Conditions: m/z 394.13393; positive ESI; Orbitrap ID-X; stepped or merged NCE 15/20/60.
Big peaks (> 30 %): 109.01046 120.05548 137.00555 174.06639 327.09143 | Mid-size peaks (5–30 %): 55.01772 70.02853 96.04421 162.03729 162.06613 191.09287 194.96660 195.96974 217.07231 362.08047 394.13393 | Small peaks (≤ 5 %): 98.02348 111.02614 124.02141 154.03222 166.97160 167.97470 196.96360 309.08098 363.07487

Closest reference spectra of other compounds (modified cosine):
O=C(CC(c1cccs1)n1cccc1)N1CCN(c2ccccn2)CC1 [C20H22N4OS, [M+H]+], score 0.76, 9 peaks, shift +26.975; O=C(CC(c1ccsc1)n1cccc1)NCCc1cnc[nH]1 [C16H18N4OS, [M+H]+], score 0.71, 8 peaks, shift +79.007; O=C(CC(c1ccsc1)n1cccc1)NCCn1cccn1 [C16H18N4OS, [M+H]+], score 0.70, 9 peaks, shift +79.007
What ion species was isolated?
[M+H]+
Formula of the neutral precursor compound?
C20H19N5O2S
Which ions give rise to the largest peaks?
327.09143 C16H15N4O2S+, 174.06639 C9H8N3O+, 137.00555 C7H5OS+, 120.05548 C6H6N3+, 109.01046 C6H5S+
Number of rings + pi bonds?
14
Assigned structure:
O=C(CC(c1ccsc1)n1cccc1)NCCc1nc(-c2ccccn2)no1
